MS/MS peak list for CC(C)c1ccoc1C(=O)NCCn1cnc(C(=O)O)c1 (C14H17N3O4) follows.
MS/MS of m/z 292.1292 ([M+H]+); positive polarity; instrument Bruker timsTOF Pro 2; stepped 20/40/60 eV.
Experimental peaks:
mz | RelativeIntensity
180.1030 | 100
137.0607 | 21
109.0294 | 7
91.0554 | 6
109.0657 | 5
81.0708 | 3
79.0555 | 3
165.0794 | 3
119.0499 | 3
77.0397 | 2
